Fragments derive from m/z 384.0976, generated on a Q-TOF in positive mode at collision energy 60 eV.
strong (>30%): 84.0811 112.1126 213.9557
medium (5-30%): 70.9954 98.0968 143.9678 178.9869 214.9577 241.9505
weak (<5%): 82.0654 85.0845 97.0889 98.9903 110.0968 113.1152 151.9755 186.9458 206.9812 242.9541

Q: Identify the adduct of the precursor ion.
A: [M+H]+
Q: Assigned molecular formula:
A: C17H22ClN3OS2
Q: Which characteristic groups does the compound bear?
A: amide, tertiary amine, pyrrolidine, thiophene, thiazole, aryl chloride
Q: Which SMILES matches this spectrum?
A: CCN1CCCC1CN(C)C(=O)Cc1csc(-c2ccc(Cl)s2)n1
Q: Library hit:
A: 2-[2-(5-chlorothiophen-2-yl)-1,3-thiazol-4-yl]-N-[(1-ethylpyrrolidin-2-yl)methyl]-N-methylacetamide
